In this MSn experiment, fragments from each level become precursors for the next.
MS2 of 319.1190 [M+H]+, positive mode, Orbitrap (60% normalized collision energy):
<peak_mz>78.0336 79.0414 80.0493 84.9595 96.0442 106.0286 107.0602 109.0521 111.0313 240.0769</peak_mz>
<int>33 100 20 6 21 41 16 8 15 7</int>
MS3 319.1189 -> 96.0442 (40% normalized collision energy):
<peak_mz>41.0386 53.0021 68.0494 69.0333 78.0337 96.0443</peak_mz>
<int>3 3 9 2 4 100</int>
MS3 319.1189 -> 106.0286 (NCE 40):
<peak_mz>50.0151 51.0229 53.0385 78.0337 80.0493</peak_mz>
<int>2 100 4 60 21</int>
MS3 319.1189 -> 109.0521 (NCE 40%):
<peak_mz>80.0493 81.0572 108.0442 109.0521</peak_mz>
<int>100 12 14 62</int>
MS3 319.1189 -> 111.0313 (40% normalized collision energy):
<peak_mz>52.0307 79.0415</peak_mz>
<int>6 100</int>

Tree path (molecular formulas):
C18H15N4O2+ -(C12H11N3O)-> C6H4NO+
What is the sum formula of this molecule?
C18H14N4O2
Structure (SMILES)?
O=C(Nc1ccccc1NC(=O)c1ccncc1)c1ccncc1
